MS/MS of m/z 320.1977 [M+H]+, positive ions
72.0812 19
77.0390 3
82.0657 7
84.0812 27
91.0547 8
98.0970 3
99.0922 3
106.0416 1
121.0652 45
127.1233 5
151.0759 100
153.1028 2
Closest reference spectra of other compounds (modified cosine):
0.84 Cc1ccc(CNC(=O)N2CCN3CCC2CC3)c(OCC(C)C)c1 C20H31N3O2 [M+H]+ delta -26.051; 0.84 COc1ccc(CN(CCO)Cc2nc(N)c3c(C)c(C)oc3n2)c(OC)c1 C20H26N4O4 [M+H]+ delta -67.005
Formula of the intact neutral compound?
C17H25N3O3
Key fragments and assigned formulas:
151.0759 C9H11O2+, 121.0652 C8H9O+, 84.0812 C5H10N+
Which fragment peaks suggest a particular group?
121.0652 = methoxybenzyl, 91.0547 = benzyl/tropylium, 84.0812 = tetrahydropyridinium (piperidine type), 77.0390 = phenyl
Known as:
N-[(2,4-dimethoxyphenyl)methyl]-1,4-diazabicyclo[3.2.2]nonane-4-carboxamide
What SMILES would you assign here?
COc1ccc(CNC(=O)N2CCN3CCC2CC3)c(OC)c1
Instrument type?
Bruker timsTOF Pro 2
CE:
40 eV
Collision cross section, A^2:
181.2
